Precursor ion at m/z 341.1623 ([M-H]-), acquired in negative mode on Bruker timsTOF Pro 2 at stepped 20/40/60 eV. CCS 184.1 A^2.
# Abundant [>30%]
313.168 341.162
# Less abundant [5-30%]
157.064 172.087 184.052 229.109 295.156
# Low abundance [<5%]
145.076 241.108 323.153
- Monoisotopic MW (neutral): 342.1692
- What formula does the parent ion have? C18H21N4O3-
- Suggest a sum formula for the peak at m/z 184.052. C10H6N3O-
- Losses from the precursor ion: CO (carbon monoxide) to 313.168
- What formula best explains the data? C18H22N4O3
- Output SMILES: Cn1ncc(NC(=O)CN2CCCCC(O)C2=O)c1-c1ccccc1
